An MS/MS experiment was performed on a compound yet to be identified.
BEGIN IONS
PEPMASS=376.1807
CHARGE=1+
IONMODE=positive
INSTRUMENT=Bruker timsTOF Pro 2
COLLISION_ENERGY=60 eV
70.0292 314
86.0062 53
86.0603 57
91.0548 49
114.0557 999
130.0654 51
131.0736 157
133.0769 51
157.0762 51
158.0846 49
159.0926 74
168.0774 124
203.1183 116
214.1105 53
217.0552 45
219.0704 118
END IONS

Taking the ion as [M+H]+, the neutral mass is 376.1807 - 1.0073 = 375.1734 Da.
A 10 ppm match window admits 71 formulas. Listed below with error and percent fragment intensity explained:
C18H25N5O2S +1.4 ppm, 50%
C16H30N3O3PS -3.0 ppm, 49%
C15H23F2N5O4 +4.3 ppm, 46%
C11H28ClFN7O2P +5.2 ppm, 47%
Formula C18H25N5O2S matches the most product ion signal (+1.4 ppm, 9 rings plus double bonds).
Which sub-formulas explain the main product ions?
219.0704 C10H11N4S+, loss of C8H15NO2
217.0552 C10H9N4S+, loss of C8H17NO2
214.1105 C8H16N5S+, loss of C10H10O2
91.0548 C7H7+, loss of C11H19N5O2S
86.0603 C4H8NO+, loss of C14H18N4OS
86.0062 C3H4NS+, loss of C15H22N4O2
70.0292 C3H4NO+, loss of C15H22N4OS
Structural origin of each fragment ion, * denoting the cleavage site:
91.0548 *c1ccc(C)cc1
Conclusion: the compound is CCCNC(=O)CSc1nnc(N2CCOCC2)n1-c1ccc(C)cc1, formula C18H25N5O2S.
